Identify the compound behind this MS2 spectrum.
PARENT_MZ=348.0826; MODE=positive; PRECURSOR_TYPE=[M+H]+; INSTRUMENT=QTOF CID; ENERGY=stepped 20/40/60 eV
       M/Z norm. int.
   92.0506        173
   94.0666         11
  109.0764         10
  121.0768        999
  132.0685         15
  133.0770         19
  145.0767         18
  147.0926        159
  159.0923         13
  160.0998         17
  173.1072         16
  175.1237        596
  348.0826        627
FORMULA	C15H18BrN5
GROUPS	aniline nitrogen, pyridine, piperidine, pyrimidine, aryl bromide
SMILES	Cc1ccc(N2CCC(Nc3ncc(Br)cn3)CC2)nc1
